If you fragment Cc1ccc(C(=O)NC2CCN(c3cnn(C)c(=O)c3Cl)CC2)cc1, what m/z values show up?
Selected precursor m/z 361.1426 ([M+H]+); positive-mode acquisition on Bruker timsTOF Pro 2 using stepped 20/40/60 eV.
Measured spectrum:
    [119.049,100%]
    [361.143,34%]
    [91.055,34%]
    [172.027,8%]
    [226.075,3%]
CCS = 188.2
